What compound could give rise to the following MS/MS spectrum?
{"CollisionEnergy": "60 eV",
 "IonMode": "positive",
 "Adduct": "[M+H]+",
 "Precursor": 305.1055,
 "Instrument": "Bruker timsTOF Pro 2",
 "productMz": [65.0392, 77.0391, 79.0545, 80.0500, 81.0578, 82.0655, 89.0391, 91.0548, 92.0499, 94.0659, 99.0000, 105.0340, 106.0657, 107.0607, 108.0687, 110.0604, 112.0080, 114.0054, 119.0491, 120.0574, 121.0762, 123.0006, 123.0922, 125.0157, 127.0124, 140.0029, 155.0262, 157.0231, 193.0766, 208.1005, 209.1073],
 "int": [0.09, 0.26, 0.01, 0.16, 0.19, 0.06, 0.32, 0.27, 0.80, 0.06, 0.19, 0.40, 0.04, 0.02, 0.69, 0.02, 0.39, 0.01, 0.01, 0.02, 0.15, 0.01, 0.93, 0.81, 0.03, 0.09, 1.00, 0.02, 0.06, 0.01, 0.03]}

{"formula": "C16H17ClN2O2", "groups": "amide; methoxy; benzene ring; pyridine; aryl chloride", "name": "2-(4-chloro-3-methoxyphenyl)-N-methyl-N-(6-methylpyridin-2-yl)acetamide", "smiles": "c1cc(CC(=O)N(C)c2cccc(C)n2)cc(OC)c1Cl"}
